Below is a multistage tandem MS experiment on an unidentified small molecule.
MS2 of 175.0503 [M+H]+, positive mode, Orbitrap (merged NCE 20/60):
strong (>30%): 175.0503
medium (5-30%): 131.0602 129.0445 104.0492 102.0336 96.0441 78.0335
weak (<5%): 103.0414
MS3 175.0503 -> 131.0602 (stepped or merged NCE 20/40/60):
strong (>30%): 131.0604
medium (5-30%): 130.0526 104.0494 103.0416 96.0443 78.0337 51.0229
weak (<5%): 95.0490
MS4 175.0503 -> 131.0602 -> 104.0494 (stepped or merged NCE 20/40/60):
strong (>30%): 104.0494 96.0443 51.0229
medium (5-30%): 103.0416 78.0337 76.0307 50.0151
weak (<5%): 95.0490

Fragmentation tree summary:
C9H7N2O2+ -(CO2)-> C8H7N2+ -(CHN)-> C7H6N+
1. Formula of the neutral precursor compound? C9H6N2O2
2. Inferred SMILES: O=C(O)c1ccnc2ccncc12
